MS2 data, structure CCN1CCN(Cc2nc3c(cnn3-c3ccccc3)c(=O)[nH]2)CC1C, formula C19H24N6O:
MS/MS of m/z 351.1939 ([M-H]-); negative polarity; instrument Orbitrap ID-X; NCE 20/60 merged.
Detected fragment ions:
41.998 <4> 65.014 <4> 141.046 <18> 175.039 <4> 184.052 <14> 224.070 <34> 225.078 <8> 250.073 <9> 256.060 <7> 351.194 <100>
